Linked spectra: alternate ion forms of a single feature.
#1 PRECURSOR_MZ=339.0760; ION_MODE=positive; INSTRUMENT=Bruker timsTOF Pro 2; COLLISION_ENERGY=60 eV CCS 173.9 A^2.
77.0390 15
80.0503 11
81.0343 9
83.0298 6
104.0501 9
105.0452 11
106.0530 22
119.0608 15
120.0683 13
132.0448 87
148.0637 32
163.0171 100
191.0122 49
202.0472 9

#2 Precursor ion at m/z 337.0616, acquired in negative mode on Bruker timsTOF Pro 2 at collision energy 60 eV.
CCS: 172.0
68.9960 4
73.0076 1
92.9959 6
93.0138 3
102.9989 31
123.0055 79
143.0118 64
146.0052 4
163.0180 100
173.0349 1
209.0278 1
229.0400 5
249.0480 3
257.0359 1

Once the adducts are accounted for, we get 338.0687 from 339.0760 as [M+H]+, 338.0689 from 337.0616 as [M-H]-.
Determine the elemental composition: C16H10F4N2O2
Formula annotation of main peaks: from the [M-H]- precursor, 163.0180 C7H3F4-, 143.0118 C7H2F3-, 123.0055 C7HF2-, 93.0138 C6H2F-, 68.9960 CF3-
Report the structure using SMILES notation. Cc1nc2ccc(NC(=O)c3ccc(F)cc3C(F)(F)F)cc2o1
